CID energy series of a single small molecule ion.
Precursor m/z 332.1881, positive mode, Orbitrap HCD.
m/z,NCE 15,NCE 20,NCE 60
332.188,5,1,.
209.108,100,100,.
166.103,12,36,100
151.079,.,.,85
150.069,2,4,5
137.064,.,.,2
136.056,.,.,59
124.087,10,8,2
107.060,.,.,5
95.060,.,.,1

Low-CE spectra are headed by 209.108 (C11H14FN2O+); high-CE spectra are headed by 166.103 (C10H13FN+).
Adduct	[M+H]+
Formula	C17H22FN5O
Smiles	Cc1nccc(CNC(=O)NC(C)c2cc(F)ccc2N(C)C)n1
